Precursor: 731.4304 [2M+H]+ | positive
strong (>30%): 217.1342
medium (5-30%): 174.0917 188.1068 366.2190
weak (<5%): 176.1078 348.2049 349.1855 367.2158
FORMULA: C22H27N3O2
SMILES: COc1ccccc1C1CNCCN1C(=O)c1ccc2c(c1)CCNCC2
INSTRUMENT: Bruker timsTOF Pro 2
COLLISION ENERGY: 60 eV
CCS: 281.6
